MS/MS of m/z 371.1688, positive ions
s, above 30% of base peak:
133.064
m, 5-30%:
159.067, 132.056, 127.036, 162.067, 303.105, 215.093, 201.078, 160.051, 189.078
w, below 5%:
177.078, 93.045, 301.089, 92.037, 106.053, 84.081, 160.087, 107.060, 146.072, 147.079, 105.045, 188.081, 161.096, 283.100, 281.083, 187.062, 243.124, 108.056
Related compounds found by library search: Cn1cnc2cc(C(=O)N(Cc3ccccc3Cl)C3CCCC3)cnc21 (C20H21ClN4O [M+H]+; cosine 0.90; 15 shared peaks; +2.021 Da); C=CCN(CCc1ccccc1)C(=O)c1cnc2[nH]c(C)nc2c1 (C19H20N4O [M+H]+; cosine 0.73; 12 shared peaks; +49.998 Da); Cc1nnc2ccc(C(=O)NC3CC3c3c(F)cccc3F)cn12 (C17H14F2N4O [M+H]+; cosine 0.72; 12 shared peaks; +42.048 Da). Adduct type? [M+H]+. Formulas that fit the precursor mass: C20H20F2N4O (+2.7 ppm), C13H28FN4O3PS (+3.1 ppm), C23H19FN4 (+5.8 ppm), C16H27N4O2PS (+6.2 ppm), C11H23F5N4O4 (-6.5 ppm); 79 CHNOPSFCl formulas within 10 ppm. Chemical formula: C20H20F2N4O. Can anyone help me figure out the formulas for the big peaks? 303.105 C15H13F2N4O+, 162.067 C8H8N3O+, 159.067 C8H7N4+, 132.056 C7H6N3+, 127.036 C7H5F2+. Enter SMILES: Cn1cnc2cc(C(=O)N(Cc3cc(F)ccc3F)C3CCCC3)cnc21. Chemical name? N-cyclopentyl-N-[(2,5-difluorophenyl)methyl]-3-methyl-3H-imidazo[4,5-b]pyridine-6-carboxamide. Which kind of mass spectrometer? Bruker timsTOF Pro 2. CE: 60 eV. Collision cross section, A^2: 192.2.
